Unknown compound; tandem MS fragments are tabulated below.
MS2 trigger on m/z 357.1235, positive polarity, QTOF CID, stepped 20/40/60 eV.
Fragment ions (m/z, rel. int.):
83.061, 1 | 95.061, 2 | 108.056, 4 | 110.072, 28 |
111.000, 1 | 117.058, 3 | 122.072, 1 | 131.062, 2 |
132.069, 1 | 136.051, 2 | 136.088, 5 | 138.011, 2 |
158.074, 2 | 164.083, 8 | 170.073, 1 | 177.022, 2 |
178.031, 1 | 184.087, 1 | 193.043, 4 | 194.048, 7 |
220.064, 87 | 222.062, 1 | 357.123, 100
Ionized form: [M+H]+. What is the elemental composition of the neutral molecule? C17H17ClN6O. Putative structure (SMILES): Cn1cc(N2CCC(Nc3ccn(-c4ccccc4Cl)n3)C2=O)cn1.
